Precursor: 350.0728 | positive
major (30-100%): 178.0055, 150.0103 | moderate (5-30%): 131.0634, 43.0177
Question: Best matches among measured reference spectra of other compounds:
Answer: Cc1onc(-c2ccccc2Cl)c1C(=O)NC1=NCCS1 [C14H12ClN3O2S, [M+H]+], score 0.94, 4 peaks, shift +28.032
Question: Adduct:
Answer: [M+H]+
Question: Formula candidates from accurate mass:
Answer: C16H16ClN3O2S (+1.0 ppm), C13H20Cl2F3NS (+2.8 ppm), C12H14F6NO2P (-3.2 ppm); 53 CHNOPSFCl formulas within 5 ppm
Question: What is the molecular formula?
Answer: C16H16ClN3O2S
Question: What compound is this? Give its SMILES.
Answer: CCSC1=NCCN1C(=O)c1c(-c2ccccc2Cl)noc1C
Question: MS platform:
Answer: Orbitrap ID-X
Question: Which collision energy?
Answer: NCE 60%
